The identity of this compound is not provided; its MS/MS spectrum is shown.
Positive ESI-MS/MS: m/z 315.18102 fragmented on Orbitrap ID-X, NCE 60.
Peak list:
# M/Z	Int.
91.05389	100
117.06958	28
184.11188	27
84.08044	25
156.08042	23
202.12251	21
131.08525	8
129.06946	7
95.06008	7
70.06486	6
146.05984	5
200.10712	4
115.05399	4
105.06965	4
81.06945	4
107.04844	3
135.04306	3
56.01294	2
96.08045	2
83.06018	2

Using [M+H]+, the arithmetic 315.18102 - 1.0073 gives 314.1737 Da for M.
Candidate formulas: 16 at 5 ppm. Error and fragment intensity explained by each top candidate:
C12H23ClN8 +1.0 ppm, 77%
C17H22N4O2 -1.7 ppm, 96%
C10H19FN10O +3.2 ppm, 90%
C17H22N4O2 accounts for the largest share of fragment intensity and is selected (-1.7 ppm, RDBE 9).
How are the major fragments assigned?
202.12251 C13H16NO+, loss of C4H7N3O
184.11188 C13H14N+, loss of C4H9N3O2
156.08042 C11H10N+, loss of C6H13N3O2
131.08525 C10H11+, loss of C7H12N4O2
129.06946 C10H9+, loss of C7H14N4O2
117.06958 C9H9+, loss of C8H14N4O2
95.06008 C5H7N2+, loss of C12H16N2O2
91.05389 C7H7+, loss of C10H16N4O2; benzyl/tropylium
84.08044 C5H10N+, loss of C12H13N3O2; tetrahydropyridinium (piperidine type)
Matched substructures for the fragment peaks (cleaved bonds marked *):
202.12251 *C(=O)N1CCCCC1Cc1ccccc1
131.08525 *CCC(*)Cc1ccccc1
129.06946 *CCC(*)Cc1ccccc1
117.06958 *CC(*)Cc1ccccc1
All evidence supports C17H22N4O2 with the connectivity Cc1noc(CNC(=O)N2CCCCC2Cc2ccccc2)n1.
